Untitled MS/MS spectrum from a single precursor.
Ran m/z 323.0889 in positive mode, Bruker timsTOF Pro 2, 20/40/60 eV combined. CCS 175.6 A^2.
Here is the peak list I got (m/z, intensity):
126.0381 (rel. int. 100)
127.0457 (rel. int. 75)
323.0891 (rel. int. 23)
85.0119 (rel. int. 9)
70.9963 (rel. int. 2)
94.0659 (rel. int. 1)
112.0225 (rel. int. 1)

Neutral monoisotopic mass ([M+H]+): 323.0889 - 1.0073 = 322.0816 Da
Accurate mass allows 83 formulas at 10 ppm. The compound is C15H18N2O2S2 (+2.0 ppm, 8 rings plus double bonds).
Fragment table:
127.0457 C6H9NS+, loss of C9H10NO2S
126.0381 C6H8NS+, loss of C9H11NO2S
Interpreted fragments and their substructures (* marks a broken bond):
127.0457 *Cc1sc(C)nc1C
126.0381 *Cc1sc(C)nc1C
Note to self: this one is CSCC(=O)Nc1ccc(OCc2sc(C)nc2C)cc1, C15H18N2O2S2.
Closely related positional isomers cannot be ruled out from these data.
